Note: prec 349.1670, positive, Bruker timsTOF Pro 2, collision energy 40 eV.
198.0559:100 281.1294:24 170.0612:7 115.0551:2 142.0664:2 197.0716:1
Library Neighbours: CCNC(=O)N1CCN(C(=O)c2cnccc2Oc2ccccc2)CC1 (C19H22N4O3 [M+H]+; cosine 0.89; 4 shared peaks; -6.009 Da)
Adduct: [M+H]+
Neutral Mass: 348.1586
Candidate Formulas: C18H25N2O3P (-1.6 ppm), C12H24F4N4OS (-2.8 ppm), C20H20N4O2 (+3.2 ppm), C14H22F2N4O4 (-3.4 ppm), C16H26ClFN2O3 (-5.4 ppm); 59 CHNOPSFCl formulas within 10 ppm
Formula: C20H20N4O2
Precursor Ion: C20H21N4O2+
Smiles: O=C(c1cccnc1Oc1ccccc1)N1CCCC1Cn1cccn1
